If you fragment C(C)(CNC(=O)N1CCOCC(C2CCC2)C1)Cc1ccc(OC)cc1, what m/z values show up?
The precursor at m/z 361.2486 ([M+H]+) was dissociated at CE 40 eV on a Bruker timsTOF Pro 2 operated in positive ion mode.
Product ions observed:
high at m/z 156.139 [C9H18NO+].
mid at m/z 74.061 [C3H8NO+]; 95.087 [C7H11+].
low at m/z 121.065 [C8H9O+]; 161.097 [C11H13O+]; 128.108 [C7H14NO+].
